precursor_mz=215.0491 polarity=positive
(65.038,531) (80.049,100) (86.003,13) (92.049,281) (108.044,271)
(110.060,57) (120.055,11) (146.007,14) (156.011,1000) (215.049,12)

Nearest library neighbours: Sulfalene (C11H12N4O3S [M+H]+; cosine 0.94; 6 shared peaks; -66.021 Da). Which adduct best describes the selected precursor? [M+H]+. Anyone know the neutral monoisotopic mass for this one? 214.0412. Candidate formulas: C8H7F5O (+0.5 ppm), C5H11FN2O4S (-2.5 ppm), C8H10N2O3S (+2.9 ppm), C7H12ClFO4 (+4.7 ppm); 9 CHNOPSFCl formulas within 5 ppm. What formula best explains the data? C8H10N2O3S. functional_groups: amide, aniline nitrogen, sulfonamide, benzene ring. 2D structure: CC(=O)NS(=O)(=O)c1ccc(N)cc1. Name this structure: sulfacetamide. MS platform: Orbitrap ID-X. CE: NCE 15/20/60 merged.
